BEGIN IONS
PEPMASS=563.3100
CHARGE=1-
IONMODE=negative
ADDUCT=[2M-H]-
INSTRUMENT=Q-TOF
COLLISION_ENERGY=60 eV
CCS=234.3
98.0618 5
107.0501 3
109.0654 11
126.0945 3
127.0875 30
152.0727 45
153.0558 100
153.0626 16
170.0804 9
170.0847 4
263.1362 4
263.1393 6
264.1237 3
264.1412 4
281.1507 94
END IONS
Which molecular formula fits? C14H22N2O4. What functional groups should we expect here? carboxylic acid, amide, piperidine. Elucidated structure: NC(=O)C1CCCN(C(=O)C2CCCC(C(=O)O)C2)C1.
